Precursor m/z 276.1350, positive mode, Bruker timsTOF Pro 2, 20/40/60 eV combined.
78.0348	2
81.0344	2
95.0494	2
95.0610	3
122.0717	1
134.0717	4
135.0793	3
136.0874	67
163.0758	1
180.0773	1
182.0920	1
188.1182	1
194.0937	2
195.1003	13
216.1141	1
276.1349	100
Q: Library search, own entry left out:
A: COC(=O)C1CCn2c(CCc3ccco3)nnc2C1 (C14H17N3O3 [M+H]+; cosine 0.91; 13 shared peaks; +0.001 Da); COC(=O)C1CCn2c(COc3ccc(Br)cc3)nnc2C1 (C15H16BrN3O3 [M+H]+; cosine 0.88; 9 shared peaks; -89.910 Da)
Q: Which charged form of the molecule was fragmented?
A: [M+H]+
Q: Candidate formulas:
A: C6H19ClFN7O2 (+1.6 ppm), C14H17N3O3 (+2.7 ppm), C11H21ClF3NO (+4.9 ppm), C9H17F4N3O2 (+7.4 ppm); 17 CHNOPSFCl formulas within 10 ppm
Q: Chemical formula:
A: C14H17N3O3
Q: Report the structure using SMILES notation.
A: COC(=O)C1CCc2nnc(CCc3ccco3)n2C1
